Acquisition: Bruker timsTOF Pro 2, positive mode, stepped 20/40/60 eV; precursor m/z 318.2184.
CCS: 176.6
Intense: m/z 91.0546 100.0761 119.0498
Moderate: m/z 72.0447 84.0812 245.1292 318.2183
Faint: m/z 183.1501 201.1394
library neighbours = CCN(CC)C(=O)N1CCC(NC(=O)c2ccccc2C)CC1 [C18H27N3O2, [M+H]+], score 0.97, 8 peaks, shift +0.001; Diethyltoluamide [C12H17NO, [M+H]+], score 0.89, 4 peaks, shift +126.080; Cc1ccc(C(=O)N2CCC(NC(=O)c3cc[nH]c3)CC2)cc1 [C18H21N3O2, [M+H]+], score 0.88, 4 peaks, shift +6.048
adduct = [M+H-2H2O]+
neutral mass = 353.2315
candidate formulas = C19H27N7 (-1.5 ppm), C18H31N3O4 (+2.3 ppm), C11H28FN9O3 (+6.6 ppm), C18H34ClF2NO (+7.2 ppm), C13H29F2N7O2 (-8.0 ppm); 26 CHNOPSFCl formulas within 10 ppm
formula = C18H31N3O4
fragments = 119.0498 C8H7O+; 100.0761 C5H10NO+; 84.0812 C5H10N+
smiles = CCOC(=O)C1CCN(C(=O)CCNC(=O)NC2CCCCC2)CC1
